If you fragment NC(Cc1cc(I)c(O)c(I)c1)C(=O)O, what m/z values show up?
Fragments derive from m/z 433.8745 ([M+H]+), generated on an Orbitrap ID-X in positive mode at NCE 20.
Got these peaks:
MAJOR, 30-100%: m/z 289.9436, 387.8684
MODERATE, 5-30%: m/z 374.8369, 416.8475, 433.8740
MINOR, 0-5%: m/z 260.9645
